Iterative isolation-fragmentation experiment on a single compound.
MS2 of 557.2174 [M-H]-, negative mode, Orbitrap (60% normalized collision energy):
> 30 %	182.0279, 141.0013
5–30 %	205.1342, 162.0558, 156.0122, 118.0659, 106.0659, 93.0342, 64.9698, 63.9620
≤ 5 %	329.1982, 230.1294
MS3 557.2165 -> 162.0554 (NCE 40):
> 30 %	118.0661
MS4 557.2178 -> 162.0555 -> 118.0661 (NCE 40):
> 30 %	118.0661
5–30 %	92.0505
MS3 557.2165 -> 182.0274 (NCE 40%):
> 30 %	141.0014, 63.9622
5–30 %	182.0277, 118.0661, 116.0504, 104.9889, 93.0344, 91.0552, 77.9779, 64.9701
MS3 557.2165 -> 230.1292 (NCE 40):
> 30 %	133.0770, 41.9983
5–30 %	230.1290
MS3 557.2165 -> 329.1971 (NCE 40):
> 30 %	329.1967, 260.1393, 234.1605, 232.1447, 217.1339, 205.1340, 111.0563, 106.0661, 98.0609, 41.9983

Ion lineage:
C26H33N6O6S- -(C17H25N5O4S)-> C9H8NO2- -(CO2)-> C8H8N-
C26H33N6O6S- -(C18H25N5O4)-> C8H8NO2S-
FORMULA	C26H34N6O6S
SMILES	NC(N)=NCCCCC(=O)Nc1ccc(CC(NC(=O)C2CCCN2S(=O)(=O)c2ccccc2)C(=O)O)cc1
